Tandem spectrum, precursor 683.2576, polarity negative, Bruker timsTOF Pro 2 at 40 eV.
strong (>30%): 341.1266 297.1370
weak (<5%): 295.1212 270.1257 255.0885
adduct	[2M-H]-
formula	C17H18N4O4
precursor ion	C34H35N8O8-
fragments	297.1370 C16H17N4O2-
smiles	CC(C)(C(=O)O)n1cc(NC(=O)c2ccc3c(c2)CCC(=O)N3)cn1
